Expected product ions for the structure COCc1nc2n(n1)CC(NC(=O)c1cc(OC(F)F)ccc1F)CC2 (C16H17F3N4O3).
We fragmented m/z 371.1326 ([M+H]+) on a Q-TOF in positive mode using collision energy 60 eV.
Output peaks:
S over 30%: 134.0716 [C7H8N3+]
M 5 to 30%: 189.0164 [C8H4F3O2+], 139.0195 [C7H4FO2+], 80.0494 [C5H6N+], 77.0384 [C6H5+]
W up to 5%: 107.0606 [C6H7N2+], 127.0361, 93.0445 [C5H5N2+], 78.0337 [C5H4N+], 106.0650, 175.0365, 113.0199 [C6H3F2+]
